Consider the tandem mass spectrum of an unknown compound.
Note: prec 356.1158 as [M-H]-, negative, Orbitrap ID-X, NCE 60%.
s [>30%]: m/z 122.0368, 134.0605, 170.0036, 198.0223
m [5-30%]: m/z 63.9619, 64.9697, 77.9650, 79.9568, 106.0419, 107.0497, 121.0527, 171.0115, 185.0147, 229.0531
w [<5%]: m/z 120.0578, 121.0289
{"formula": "C16H23NO6S", "smiles": "COCCOc1ccc(S(=O)(=O)N2CCCC(C(=O)O)C2)cc1C"}
